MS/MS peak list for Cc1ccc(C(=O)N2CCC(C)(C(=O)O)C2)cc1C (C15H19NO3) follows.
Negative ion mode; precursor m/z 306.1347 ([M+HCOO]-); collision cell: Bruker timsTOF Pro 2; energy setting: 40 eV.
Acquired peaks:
m 5 to 30%:
126.092 216.140 [C14H18NO-] 77.040 [C6H5-] 216.152 105.034
s over 30%:
114.056 [C5H8NO2-] 106.044 107.050
Collision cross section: 171.0
